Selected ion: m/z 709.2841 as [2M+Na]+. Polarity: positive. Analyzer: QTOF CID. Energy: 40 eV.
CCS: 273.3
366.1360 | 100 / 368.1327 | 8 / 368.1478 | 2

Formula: C17H21N5OS
